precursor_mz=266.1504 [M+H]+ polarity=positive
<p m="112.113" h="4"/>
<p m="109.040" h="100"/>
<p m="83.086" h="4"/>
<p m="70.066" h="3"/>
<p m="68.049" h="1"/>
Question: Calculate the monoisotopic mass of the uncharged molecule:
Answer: 265.1426
Question: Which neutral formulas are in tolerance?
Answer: C13H19N3O3 (+1.8 ppm), C11H21F2N3S (+2.6 ppm), C7H20N7O2P (+5.7 ppm); 10 CHNOPSFCl formulas within 10 ppm
Question: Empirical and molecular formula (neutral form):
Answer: C13H19N3O3
Question: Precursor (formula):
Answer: C13H20N3O3+
Question: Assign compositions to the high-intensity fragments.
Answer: 112.113 C7H14N+, 109.040 C5H5N2O+, 83.086 C6H11+
Question: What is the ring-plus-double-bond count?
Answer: 6
Question: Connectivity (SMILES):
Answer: Cc1cc(C(=O)N2CCC(C(=O)O)(C(C)C)C2)n[nH]1
Question: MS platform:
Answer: Bruker timsTOF Pro 2
Question: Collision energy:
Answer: 60 eV
Question: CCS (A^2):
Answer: 159.9
